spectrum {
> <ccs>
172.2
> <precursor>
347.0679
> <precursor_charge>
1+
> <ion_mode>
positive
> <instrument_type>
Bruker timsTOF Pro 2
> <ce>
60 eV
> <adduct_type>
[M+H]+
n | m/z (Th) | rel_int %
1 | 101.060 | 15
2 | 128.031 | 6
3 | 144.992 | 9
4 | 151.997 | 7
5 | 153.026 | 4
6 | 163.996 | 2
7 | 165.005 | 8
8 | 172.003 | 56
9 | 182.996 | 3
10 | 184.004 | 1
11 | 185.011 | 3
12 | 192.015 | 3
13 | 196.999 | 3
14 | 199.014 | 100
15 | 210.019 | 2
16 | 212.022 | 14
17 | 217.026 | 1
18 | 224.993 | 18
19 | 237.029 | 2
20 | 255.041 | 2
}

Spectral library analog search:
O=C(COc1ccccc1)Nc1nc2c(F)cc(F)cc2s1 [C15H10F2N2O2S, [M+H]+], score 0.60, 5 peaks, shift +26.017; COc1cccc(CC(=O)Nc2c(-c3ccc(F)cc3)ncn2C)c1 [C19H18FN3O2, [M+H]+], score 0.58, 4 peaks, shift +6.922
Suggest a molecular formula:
C14H13F3N2O3S
Substructures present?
amide; benzene ring; thiazole; trifluoromethyl
Structural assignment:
CC1OCCOC1C(=O)Nc1nc2c(C(F)(F)F)cccc2s1
